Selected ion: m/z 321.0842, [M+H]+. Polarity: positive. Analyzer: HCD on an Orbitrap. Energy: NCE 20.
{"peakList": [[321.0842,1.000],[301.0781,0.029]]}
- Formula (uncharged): C16H11F3N2O2
- What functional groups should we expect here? amide; benzene ring; pyridine; furan; trifluoromethyl
- Give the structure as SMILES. Cc1ccc2oc(C(=O)Nc3ccc(C(F)(F)F)cc3)cc2n1
